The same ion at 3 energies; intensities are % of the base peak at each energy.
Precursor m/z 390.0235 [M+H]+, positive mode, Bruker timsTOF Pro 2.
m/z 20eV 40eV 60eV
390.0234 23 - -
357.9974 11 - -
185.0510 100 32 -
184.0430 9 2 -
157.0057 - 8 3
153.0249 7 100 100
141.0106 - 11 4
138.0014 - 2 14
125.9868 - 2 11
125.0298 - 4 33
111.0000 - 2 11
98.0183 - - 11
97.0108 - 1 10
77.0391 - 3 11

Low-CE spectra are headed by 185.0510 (C8H11NO2S+); high-CE spectra are headed by 153.0249 (C7H7NOS+).
{"fragments": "357.9974 C14H13ClNO4S2+; 185.0510 C8H11NO2S+; 153.0249 C7H7NOS+; 141.0106 C7H6ClO+; 138.0014 C6H4NOS+; 125.0298 C6H7NS+; 111.0000 C6H4Cl+; 77.0391 C6H5+", "formula": "C15H16ClNO5S2", "smiles": "COC(=O)c1c(NS(=O)(=O)c2ccc(OC)c(Cl)c2)sc(C)c1C", "name": "methyl 2-(3-chloro-4-methoxybenzenesulfonamido)-4,5-dimethylthiophene-3-carboxylate"}
